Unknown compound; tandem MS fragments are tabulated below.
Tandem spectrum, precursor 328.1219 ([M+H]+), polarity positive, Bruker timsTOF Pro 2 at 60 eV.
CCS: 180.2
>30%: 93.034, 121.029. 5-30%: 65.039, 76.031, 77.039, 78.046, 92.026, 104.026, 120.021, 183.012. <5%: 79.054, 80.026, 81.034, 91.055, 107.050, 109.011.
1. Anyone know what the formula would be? C15H21NO5S
2. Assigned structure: CC(C)(C)CN(CC(=O)O)C(=O)c1ccc(S(C)(=O)=O)cc1
